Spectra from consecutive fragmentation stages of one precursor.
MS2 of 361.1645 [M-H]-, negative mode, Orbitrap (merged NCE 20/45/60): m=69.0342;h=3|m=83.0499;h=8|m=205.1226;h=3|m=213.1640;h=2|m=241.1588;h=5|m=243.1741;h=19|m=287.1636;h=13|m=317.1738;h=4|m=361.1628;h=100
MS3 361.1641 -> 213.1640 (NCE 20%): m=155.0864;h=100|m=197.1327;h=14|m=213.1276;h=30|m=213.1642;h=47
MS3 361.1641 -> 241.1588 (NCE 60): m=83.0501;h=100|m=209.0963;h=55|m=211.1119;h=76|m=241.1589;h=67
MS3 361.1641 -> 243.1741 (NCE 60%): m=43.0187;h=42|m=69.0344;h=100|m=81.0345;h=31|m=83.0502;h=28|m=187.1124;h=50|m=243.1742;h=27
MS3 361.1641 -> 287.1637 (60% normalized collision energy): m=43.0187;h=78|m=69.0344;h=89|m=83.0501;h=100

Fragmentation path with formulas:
C20H25O6- -(C4H4O6)-> C16H21-
C20H25O6- -(C3H4O5)-> C17H21O-
C20H25O6- -(C3H2O5)-> C17H23O-
C20H25O6- -(C2H2O3)-> C18H23O3-
{"formula": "C20H26O6", "class": "Terpene lactones", "smiles": "CC1CCC23COC(=O)C2=CC(O)CC3C1(C)CCC1=CC(O)OC1=O"}
